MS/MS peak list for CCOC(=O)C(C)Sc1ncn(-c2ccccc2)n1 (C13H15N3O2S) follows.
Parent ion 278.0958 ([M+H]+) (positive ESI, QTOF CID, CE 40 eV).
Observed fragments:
# +++, over 30%
176.0281, 178.0437, 204.0596
# ++, 5 to 30%
69.0448, 104.0497, 109.0108, 119.0606, 146.0719, 177.0374
Collision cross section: 160.1
